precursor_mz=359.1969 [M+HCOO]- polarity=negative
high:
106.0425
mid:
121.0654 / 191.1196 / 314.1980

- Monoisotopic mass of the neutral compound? 314.1994
- Formula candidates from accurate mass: C14H27ClN6 (+0.4 ppm), C19H26N2O2 (-2.3 ppm), C10H28FN6O2P (-2.7 ppm), C11H28ClFN6O (-3.2 ppm), C14H29F3N2S (-5.3 ppm); 18 CHNOPSFCl formulas within 10 ppm
- Formula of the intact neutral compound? C19H26N2O2
- Tentative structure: O=C(CC1=CCCCC1)N1CCN(Cc2cccc(O)c2)CC1
- Which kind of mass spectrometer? Bruker timsTOF Pro 2
- Collision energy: 60 eV
- Collision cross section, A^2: 262.2
